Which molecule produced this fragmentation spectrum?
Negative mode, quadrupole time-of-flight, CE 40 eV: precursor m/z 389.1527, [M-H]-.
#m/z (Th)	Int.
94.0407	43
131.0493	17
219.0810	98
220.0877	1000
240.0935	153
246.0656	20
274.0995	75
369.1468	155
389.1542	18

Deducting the [M-H]- adduct from the precursor gives 389.1527 + 1.0073 = 390.1600 Da.
formula_candidates=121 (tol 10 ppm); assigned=C21H19FN6O; error=-1.2 ppm; rdbe=15
Annotated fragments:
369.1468 C21H17N6O-, loss of hydrogen fluoride (FH)
274.0995 C17H12N3O-, loss of C4H6FN3
240.0935 C14H11FN3-, loss of C7H7N3O
220.0877 C14H10N3-, loss of C7H8FN3O
94.0407 C4H4N3-, loss of C17H14FN3O
Putative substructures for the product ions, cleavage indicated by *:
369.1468 *c1ccccc1Cc1nc2cc(NC(=O)CCNc3ncccn3)ccc2[nH]1
274.0995 *CCC(=O)Nc1ccc2[nH]c(Cc3ccccc3*)nc2c1
240.0935 *Nc1ccc2[nH]c(Cc3ccccc3F)nc2c1
220.0877 *Nc1ccc2[nH]c(Cc3ccccc3*)nc2c1
So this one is N-{2-[(2-fluorophenyl)methyl]-1H-1,3-benzodiazol-5-yl}-3-[(pyrimidin-2-yl)amino]propanamide, C21H19FN6O, with SMILES O=C(CCNc1ncccn1)Nc1ccc2[nH]c(Cc3ccccc3F)nc2c1.
